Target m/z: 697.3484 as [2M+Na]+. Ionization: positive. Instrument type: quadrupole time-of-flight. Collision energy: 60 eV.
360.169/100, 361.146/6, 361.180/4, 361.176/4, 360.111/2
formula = C20H23N3O2
fragments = 360.169 C20H23N3NaO2+
